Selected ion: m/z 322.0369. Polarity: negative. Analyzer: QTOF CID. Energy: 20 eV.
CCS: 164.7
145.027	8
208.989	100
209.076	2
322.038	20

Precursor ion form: [M-H]-
What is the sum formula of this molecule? C12H12F3NO4S
Product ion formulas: 208.989 C7H4F3O2S-, 145.027 C7H4F3-
Detected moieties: carboxylic acid; sulfonamide; benzene ring; pyrrolidine; trifluoromethyl
Structure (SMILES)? c1cc(C(F)(F)F)cc(S(=O)(=O)N2CCCC2C(=O)O)c1
